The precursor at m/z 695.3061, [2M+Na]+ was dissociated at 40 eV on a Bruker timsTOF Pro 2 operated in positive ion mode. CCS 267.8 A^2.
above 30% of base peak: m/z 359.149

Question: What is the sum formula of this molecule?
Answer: C19H20N4O2
